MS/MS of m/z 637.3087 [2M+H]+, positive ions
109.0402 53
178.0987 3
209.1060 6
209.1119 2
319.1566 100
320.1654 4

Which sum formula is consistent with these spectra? C16H19FN4O2. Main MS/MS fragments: 319.1566 C16H20FN4O2+, 109.0402 C5H5N2O+. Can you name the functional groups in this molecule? amide, methoxy, aniline nitrogen, benzene ring, piperazine, pyrazole, aryl fluoride. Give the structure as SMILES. COc1ccc(F)c(N2CCN(C(=O)c3cnn(C)c3)CC2)c1. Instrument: Bruker timsTOF Pro 2. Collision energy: 40 eV.
